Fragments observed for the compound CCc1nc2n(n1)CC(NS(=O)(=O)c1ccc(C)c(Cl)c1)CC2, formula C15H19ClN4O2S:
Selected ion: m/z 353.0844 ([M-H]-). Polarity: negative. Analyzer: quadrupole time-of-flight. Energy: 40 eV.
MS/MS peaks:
over 30%: 203.989. 5 to 30%: 353.084 188.978 140.027. up to 5%: 125.016 110.072 165.115 244.020.
